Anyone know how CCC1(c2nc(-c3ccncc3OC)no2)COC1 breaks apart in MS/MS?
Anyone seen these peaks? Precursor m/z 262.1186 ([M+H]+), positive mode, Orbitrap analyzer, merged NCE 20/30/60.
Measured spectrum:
tall [above 30% of base peak]:
232.1081 [C12H14N3O2+] 262.1184 [C13H16N3O3+] 151.0501 [C7H7N2O2+] 120.0442 [C7H6NO+]
medium [5-30%]:
121.0395 [C6H5N2O+] 84.0806 93.0445 [C5H5N2+] 136.0268 [C6H4N2O2+] 55.0540 [C4H7+]
short [below 5%]:
135.0552 [C7H7N2O+] 106.0650 78.0336 [C5H4N+] 68.0492 [C4H6N+] 94.0285 [C5H4NO+] 95.0363 [C5H5NO+]
